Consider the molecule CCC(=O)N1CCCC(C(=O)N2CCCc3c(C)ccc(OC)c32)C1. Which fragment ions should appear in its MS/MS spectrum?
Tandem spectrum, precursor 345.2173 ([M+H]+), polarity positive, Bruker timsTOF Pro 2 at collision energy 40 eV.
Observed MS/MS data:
intense (>30%): [84.082 [C5H10N+] 112.077 [C6H10NO+]]
moderate (5-30%): [140.108 [C8H14NO+] 150.092 [C9H12NO+] 168.103 [C9H14NO2+] 178.124 [C11H16NO+]]
